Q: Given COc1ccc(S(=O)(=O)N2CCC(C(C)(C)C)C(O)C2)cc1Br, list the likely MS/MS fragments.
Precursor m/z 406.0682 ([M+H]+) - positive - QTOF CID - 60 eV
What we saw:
peaks = [(184.9604, 26), (169.9371, 40), (154.9499, 61), (107.0133, 22), (78.0465, 100)]
